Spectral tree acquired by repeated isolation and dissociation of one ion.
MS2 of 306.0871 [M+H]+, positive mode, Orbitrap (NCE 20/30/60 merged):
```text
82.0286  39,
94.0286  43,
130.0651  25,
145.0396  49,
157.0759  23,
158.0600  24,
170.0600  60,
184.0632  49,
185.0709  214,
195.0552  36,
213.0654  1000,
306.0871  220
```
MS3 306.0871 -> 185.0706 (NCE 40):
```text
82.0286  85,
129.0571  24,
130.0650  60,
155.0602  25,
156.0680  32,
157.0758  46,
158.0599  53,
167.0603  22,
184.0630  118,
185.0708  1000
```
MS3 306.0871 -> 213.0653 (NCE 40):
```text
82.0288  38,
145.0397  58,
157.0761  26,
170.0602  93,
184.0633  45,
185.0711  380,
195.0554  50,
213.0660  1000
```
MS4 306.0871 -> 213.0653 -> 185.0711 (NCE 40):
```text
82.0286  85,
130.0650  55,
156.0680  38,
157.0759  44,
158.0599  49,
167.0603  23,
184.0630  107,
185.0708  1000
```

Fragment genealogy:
C17H12N3O3+ -(C6H3NO2)-> C11H9N2O+
C17H12N3O3+ -(C5H3NO)-> C12H9N2O2+ -(CO)-> C11H9N2O+
formula	C17H11N3O3
smiles	O=c1c2ccccc2nc(-c2ccco2)n1N=Cc1ccco1
